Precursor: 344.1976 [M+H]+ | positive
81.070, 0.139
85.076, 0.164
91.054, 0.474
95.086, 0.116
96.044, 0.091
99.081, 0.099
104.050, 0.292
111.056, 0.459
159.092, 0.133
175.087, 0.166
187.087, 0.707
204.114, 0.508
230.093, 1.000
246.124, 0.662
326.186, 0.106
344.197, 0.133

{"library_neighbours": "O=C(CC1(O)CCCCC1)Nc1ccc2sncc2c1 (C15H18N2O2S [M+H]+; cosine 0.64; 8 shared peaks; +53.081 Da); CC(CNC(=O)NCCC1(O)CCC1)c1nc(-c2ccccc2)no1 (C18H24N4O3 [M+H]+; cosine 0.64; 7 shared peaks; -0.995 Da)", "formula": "C19H25N3O3", "fragments": "246.124 C13H16N3O2+, 230.093 C12H12N3O2+, 204.114 C11H14N3O+, 187.087 C11H11N2O+, 175.087 C10H11N2O+, 111.056 C5H7N2O+, 85.076 C4H9N2+, 81.070 C6H9+", "groups": "amide; alcohol; benzene ring; pyrazole", "smiles": "C1CCCC(O)(CC(=O)NCc2cc(=O)n(-c3ccccc3)n2C)C1", "instrument": "Bruker timsTOF Pro 2", "collision_energy": "40 eV", "ccs": "186.8"}
